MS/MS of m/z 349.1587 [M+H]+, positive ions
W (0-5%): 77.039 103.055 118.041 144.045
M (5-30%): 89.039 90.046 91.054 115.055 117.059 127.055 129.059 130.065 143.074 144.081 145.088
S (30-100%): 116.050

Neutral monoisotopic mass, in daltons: 348.1508. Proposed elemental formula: C18H24N2O3S. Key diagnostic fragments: 91.054 = benzyl/tropylium; 77.039 = phenyl. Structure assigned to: N-cyclopropyl-4-[(N-cyclopropylcyclopropylmethanesulfonamido)methyl]benzamide. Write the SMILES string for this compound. O=C(NC1CC1)c1ccc(CN(C2CC2)S(=O)(=O)CC2CC2)cc1. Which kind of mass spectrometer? Bruker timsTOF Pro 2. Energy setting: 60 eV. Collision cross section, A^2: 192.3.
